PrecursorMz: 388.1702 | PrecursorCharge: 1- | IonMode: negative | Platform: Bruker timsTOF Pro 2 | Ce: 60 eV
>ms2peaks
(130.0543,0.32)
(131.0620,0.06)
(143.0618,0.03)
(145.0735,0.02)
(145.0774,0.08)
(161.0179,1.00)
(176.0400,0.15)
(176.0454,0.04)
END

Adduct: [M+HCOO]-
Formula: C19H25N3OS
Fragments: 161.0179 C8H5N2S-; 145.0774 C9H9N2-; 143.0618 C9H7N2-; 131.0620 C8H7N2-; 130.0543 C8H6N2-
Smiles: CSCc1nc2ccccc2n1CC(=O)NCCC1=CCCCC1
Name: N-[2-(cyclohex-1-en-1-yl)ethyl]-2-{2-[(methylsulfanyl)methyl]-1H-1,3-benzodiazol-1-yl}acetamide
